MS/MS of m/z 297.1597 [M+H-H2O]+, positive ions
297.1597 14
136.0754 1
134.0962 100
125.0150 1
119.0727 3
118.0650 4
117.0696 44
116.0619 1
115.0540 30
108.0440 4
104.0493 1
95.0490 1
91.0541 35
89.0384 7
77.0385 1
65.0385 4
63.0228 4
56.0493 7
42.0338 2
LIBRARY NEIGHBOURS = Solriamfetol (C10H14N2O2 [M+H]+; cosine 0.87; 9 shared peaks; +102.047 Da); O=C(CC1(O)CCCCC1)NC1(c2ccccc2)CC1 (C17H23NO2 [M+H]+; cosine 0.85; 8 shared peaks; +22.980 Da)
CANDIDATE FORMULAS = C18H22N2O3 (-0.2 ppm), C10H26N4O5S (+1.9 ppm), C13H25F3N2OS (-3.1 ppm); 17 CHNOPSFCl formulas within 5 ppm
FORMULA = C18H22N2O3
GROUPS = alcohol, urea, benzene ring
SMILES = CCOc1ccc(NC(=O)NCC(C)(O)c2ccccc2)cc1
INSTRUMENT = Orbitrap ID-X, MSn scans merged into one pseudo-MS2
COLLISION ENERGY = merged NCE 20/30/40/60
